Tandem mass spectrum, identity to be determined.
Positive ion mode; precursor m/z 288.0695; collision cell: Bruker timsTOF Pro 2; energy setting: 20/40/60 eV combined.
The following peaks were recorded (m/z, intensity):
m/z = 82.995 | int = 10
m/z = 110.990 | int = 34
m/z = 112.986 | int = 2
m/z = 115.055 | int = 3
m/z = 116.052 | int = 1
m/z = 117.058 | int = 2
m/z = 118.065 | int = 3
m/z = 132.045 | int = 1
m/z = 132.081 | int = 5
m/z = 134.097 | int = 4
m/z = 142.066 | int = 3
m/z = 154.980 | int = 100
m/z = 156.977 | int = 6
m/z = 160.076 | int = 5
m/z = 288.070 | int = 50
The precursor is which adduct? [M+H]+
Fragment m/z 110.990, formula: C5H3OS+
Suggest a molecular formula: C15H13NO3S
Notes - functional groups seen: carboxylic acid; amide; benzene ring; thiophene
Known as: 5-(3-methyl-2,3-dihydro-1H-indole-1-carbonyl)thiophene-2-carboxylic acid
Predicted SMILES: CC1CN(C(=O)c2ccc(C(=O)O)s2)c2ccccc21
